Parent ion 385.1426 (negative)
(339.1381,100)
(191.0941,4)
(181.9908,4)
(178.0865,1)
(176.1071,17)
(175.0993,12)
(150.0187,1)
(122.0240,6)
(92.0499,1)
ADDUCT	[M+HCOO]-
NEUTRAL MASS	340.1457
FORMULA	C16H24N2O4S
PRECURSOR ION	C17H25N2O6S-
GROUPS	amide, sulfonamide, benzene ring
SMILES	CC(C)(C)C(=O)Nc1ccc(S(=O)(=O)NCC2CCCO2)cc1
INSTRUMENT	Orbitrap ID-X, MSn scans merged into one pseudo-MS2
COLLISION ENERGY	merged NCE 15/20/40/60
